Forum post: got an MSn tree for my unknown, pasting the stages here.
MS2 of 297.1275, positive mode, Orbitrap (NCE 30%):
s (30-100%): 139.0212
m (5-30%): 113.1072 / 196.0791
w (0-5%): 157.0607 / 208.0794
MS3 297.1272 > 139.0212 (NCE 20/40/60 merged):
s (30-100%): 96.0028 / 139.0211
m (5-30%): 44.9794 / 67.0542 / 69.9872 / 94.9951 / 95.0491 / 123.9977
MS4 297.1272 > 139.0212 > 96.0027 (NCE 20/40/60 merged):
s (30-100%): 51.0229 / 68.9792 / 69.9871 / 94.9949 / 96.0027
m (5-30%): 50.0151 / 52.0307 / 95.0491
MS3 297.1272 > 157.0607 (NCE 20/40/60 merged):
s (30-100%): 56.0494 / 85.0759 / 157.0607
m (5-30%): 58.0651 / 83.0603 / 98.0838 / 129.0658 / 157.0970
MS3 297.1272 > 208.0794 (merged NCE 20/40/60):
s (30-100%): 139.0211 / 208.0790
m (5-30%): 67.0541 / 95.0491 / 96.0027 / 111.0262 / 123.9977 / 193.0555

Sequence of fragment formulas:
C14H21N2O3S+ -(C7H14N2O2)-> C7H7OS+ -(C2H3O)-> C5H4S+
C14H21N2O3S+ -(C8H12S)-> C6H9N2O3+
C14H21N2O3S+ -(C3H7NO2)-> C11H14NOS+
Adduct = [M+H]+
Formula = C14H20N2O3S
Smiles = CCc1ccc(C(=O)N2CCCN(CC(=O)O)CC2)s1
